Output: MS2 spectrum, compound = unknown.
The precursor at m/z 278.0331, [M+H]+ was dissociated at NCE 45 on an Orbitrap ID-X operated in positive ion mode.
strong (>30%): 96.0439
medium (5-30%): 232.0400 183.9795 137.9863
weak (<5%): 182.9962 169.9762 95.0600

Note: [M+H]+ assumed; M = 278.0331 - 1.0073 = 277.0258 Da.
Of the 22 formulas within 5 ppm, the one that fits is C12H8ClN3O3 (+1.5 ppm, RDBE 10).
Identify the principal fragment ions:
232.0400 C12H9ClN2O+, loss of a nitro radical (NO2)
183.9795 C7H3ClNO3+, loss of C5H6N2
96.0439 C5H6NO+, loss of C7H3ClN2O2
95.0600 C5H7N2+, loss of C7H2ClNO3
It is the C12H8ClN3O3 compound drawn as O=C(Nc1ccncc1)c1cc([N+](=O)[O-])ccc1Cl.
